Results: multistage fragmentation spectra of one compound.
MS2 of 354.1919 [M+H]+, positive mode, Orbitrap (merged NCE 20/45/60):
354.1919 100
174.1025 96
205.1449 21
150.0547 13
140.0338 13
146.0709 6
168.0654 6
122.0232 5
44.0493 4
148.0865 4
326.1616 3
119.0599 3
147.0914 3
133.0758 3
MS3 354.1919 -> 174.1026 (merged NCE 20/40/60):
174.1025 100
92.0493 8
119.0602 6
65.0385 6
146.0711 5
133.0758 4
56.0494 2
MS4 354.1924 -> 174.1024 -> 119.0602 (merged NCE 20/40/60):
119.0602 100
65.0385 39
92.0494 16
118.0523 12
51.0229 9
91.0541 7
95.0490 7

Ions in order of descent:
C19H24N5O2+ -(C9H12N2O2)-> C10H12N3+ -(C3H5N)-> C7H7N2+
Q: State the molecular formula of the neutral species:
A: C19H23N5O2
Q: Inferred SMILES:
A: CCOc1ncccc1C(=O)N(C)C1CN(c2cc3c(nn2)CCC3)C1
